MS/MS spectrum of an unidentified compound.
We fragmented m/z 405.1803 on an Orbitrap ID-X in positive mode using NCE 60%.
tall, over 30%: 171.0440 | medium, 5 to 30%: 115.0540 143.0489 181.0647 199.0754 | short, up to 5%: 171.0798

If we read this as [M+H]+, the neutral should be 405.1803 - 1.0073 = 404.1730 Da.
The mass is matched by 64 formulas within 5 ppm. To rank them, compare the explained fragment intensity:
C19H25ClN6O2 +0.7 ppm, 100%
C18H25N6O3P +1.1 ppm, 100%
C24H24N2O4 -1.4 ppm, 100%
C17H21FN8O3 +2.4 ppm, 100%
C12H24F4N8OS +0.1 ppm, 90%
Coverage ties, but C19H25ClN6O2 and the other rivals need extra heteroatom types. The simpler C24H24N2O4 is right (-1.4 ppm; RDBE 14).
Assign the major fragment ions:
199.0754 C13H11O2+, loss of C11H14N2O2
181.0647 C13H9O+, loss of C11H16N2O3
171.0440 C11H7O2+, loss of C13H18N2O2
143.0489 C10H7O+, loss of C14H18N2O3
115.0540 C9H7+, loss of C15H18N2O4
Product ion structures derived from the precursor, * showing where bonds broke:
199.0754 *C(=O)c1c(OCC)ccc2ccccc12
171.0440 *Oc1ccc2ccccc2c1C(*)=O
143.0489 *Oc1ccc2ccccc2c1*
Annotation: c1(OCC)ccc2ccccc2c1C(=O)Nc1ccc(N2CCCC2=O)c(OC)c1, C24H24N2O4
